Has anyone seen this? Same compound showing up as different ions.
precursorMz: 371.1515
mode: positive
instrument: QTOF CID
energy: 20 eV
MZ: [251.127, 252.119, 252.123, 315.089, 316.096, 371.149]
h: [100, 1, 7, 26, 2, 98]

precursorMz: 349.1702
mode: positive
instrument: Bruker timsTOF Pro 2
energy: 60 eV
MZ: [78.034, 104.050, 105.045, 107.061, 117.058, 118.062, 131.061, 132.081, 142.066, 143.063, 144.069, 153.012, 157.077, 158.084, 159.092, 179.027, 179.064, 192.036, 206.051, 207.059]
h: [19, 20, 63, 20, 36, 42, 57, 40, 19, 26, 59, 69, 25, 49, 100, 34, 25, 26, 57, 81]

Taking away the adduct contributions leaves 348.1623 from 371.1515 as [M+Na]+, 348.1629 from 349.1702 as [M+H]+.
1. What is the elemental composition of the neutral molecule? C17H24N4O2S
2. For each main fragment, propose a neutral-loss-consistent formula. from the [M+H]+ precursor, 207.059 C10H11N2OS+; 159.092 C10H11N2+; 153.012 C6H5N2OS+; 144.069 C9H8N2+; 105.045 C6H5N2+
3. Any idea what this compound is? 2-(2-methylpropane-2-sulfonyl)-5-[4-(1H-pyrazol-1-yl)piperidin-1-yl]pyridine
4. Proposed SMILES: CC(C)(C)S(=O)(=O)c1ccc(N2CCC(n3cccn3)CC2)cn1
